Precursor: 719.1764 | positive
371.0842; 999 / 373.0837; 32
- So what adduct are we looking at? [2M+Na]+
- What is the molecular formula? C17H17FN2O3S
- Instrument: Bruker timsTOF Pro 2
- CE: 40 eV
- CCS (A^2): 245.8
